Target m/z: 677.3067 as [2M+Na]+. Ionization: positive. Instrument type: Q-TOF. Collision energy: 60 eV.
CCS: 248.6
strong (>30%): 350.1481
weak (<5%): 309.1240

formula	C18H21N3O3
rdbe	10
smiles	n1oc(C)c(CCC(=O)N2CC(C)C(=O)Nc3ccccc32)c1C
